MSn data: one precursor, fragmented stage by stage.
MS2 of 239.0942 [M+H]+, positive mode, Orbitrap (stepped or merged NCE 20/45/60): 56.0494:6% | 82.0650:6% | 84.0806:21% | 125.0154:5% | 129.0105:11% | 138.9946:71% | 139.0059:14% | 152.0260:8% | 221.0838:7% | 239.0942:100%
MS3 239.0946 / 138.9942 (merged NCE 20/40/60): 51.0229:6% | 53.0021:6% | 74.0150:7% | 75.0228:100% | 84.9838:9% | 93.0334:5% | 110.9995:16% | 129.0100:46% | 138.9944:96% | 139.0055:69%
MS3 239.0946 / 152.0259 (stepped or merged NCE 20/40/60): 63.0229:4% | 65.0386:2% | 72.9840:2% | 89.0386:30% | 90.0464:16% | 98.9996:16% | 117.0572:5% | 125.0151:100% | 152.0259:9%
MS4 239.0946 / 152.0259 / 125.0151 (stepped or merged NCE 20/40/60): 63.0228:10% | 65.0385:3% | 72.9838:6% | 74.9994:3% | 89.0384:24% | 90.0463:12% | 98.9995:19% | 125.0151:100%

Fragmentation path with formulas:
C12H16ClN2O+, minus C5H12N2 gives C7H4ClO+
C12H16ClN2O+, minus C4H9NO gives C8H7ClN+, minus CHN gives C7H6Cl+
1. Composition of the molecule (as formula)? C12H15ClN2O
2. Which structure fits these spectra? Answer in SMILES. O=C(NCC1CCNC1)c1cccc(Cl)c1
